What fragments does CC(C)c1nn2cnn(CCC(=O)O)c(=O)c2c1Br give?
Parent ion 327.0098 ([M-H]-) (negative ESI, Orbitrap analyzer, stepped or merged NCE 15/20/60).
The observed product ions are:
s (> 30 %): m/z 211.982 / 254.988 [C8H8BrN4O-]
m (5–30 %): m/z 78.918 [Br-] / 196.959
w (≤ 5 %): m/z 89.026
